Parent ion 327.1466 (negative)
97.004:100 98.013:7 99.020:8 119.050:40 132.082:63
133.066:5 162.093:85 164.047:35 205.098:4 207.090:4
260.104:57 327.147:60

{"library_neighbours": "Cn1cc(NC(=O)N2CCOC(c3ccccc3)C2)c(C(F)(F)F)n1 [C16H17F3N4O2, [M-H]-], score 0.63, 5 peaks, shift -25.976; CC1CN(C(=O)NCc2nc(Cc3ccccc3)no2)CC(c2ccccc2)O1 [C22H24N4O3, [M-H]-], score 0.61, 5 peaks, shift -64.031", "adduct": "[M-H]-", "candidate_formulas": "C17H20N4O3 (+1.0 ppm), C9H25ClN8OS (-6.6 ppm), C14H30ClO4P (-9.6 ppm); 45 CHNOPSFCl formulas within 10 ppm", "formula": "C17H20N4O3", "precursor_ion": "C17H19N4O3-", "groups": "urea; benzene ring; morpholine", "smiles": "O=C(NCc1nc(C2CC2)no1)N1CCOC(c2ccccc2)C1", "name": "N-[(3-cyclopropyl-1,2,4-oxadiazol-5-yl)methyl]-2-phenylmorpholine-4-carboxamide", "instrument": "Bruker timsTOF Pro 2", "collision_energy": "20/40/60 eV combined", "ccs": "186.0"}
